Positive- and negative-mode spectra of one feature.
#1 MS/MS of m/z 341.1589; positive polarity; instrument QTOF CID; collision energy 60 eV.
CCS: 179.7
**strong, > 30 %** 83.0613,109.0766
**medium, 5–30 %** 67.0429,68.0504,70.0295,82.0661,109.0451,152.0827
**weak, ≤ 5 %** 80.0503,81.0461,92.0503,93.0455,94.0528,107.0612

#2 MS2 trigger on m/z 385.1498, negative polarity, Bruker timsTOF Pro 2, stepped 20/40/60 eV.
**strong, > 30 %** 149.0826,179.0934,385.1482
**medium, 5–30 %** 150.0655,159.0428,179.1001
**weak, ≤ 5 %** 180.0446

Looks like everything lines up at 340.1516 from 341.1589 as [M+H]+, 340.1516 from 385.1498 as [M+HCOO]- neutral.
Q: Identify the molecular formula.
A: C16H19F3N4O
Q: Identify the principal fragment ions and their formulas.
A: from the [M+HCOO]- precursor, 179.0934 C8H11N4O-, 159.0428 C8H6F3-, 150.0655 C7H8N3O-, 149.0826 C7H9N4-
Q: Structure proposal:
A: CC(NC(=O)NCC(c1ccccc1)C(F)(F)F)c1cnn(C)c1
